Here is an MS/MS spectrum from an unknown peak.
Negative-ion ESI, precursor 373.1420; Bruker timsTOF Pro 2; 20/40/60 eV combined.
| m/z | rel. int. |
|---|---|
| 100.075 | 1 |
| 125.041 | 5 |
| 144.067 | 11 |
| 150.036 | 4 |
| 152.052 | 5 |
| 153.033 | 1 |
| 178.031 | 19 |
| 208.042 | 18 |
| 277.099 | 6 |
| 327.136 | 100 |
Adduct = [M+HCOO]-
Neutral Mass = 328.1435
Precursor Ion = C16H22FN2O7-
Fragments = 327.136 C15H20FN2O5-; 208.042 C10H7FNO3-; 178.031 C9H5FNO2-
Neutral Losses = CH2O2 (formic acid from the adduct) to 327.136
Formula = C15H21FN2O5
Rdbe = 6
Groups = alcohol, methoxy, urea, benzene ring, aryl fluoride
Smiles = c1(F)cc(CNC(=O)NC(CO)CCOC)c2c(c1)COCO2
